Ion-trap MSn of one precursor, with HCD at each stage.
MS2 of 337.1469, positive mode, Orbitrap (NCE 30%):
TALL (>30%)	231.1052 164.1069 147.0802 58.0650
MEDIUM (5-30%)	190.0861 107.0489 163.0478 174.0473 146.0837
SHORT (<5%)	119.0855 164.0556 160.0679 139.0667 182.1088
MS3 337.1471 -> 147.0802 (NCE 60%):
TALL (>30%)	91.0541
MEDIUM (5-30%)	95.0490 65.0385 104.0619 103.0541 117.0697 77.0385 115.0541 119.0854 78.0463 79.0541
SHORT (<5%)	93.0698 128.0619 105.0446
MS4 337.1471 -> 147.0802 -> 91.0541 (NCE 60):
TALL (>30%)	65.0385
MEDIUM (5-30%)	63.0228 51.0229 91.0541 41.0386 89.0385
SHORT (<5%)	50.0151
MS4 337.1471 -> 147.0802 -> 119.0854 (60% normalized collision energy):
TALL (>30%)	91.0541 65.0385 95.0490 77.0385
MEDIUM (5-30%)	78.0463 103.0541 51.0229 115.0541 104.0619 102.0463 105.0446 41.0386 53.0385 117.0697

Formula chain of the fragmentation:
C16H19F2N4O2+ -(C6H8F2N4O)-> C10H11O+ -(C3H4O)-> C7H7+
C16H19F2N4O2+ -(C6H8F2N4O)-> C10H11O+ -(CO)-> C9H11+
Which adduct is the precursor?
[M+H]+
Determine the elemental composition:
C16H18F2N4O2
Structural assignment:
CC1COc2ccccc2CN1C(=O)Nc1ccn(CC(F)F)n1
